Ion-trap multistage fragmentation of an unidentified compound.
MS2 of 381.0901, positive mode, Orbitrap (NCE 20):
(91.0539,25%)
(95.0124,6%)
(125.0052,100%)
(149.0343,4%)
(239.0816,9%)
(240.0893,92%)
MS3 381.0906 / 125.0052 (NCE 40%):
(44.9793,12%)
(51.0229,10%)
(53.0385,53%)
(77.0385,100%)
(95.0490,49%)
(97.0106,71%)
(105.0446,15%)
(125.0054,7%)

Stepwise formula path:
C20H17N2O4S+, minus C14H12N2O3 gives C6H5OS+
{"adduct": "[M+H]+", "formula": "C20H16N2O4S", "smiles": "O=S(=O)(c1ccccc1)c1nc(-c2ccco2)oc1NCc1ccccc1"}
